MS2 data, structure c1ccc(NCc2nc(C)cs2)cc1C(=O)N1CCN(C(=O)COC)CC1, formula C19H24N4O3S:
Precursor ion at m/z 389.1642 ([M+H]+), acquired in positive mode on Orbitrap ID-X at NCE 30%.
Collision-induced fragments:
112.0215 25 C5H6NS+
203.0638 3 C11H11N2S+
231.0586 100 C12H11N2OS+
249.0693 31
